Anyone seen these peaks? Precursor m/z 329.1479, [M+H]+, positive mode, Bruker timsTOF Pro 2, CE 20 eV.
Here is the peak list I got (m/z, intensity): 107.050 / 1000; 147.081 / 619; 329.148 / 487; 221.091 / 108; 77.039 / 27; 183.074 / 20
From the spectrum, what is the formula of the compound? C16H19F3N2O2
Which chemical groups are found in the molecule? lactam; phenol; tertiary amine; benzene ring; trifluoromethyl
Give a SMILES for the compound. O=C1C(N(Cc2cccc(O)c2)C2CC2)CCN1CC(F)(F)F
